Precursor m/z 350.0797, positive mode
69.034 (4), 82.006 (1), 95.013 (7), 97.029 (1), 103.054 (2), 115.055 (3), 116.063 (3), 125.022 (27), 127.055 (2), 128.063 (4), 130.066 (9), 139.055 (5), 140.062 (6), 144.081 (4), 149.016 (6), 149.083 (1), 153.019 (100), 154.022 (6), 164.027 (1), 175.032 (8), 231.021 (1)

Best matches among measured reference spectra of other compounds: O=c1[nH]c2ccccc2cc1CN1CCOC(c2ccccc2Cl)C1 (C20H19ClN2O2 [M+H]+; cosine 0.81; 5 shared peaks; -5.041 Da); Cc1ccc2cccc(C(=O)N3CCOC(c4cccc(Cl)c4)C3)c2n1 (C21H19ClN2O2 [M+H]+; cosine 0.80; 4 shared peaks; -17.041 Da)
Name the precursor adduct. [M+H]+
Neutral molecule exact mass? 349.0717
What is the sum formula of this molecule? C17H16ClNO5
Parent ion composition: C17H17ClNO5+
Which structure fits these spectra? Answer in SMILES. COC(=O)c1ccc(C(=O)N2CCOC(c3cccc(Cl)c3)C2)o1
Which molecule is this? methyl 5-[2-(3-chlorophenyl)morpholine-4-carbonyl]furan-2-carboxylate
Which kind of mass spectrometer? Bruker timsTOF Pro 2
Collision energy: 60 eV
CCS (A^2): 184.2
